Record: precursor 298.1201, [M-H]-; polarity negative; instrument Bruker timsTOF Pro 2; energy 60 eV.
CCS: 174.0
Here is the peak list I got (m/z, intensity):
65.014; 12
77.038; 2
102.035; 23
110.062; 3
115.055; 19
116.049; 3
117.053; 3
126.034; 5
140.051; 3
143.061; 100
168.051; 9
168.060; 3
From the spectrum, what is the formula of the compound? C16H17N3O3
Substructures: carboxylic acid, amide, benzene ring, piperidine, pyrazole
What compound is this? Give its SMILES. O=C(O)C1CCCN(C(=O)c2cc(-c3ccccc3)[nH]n2)C1
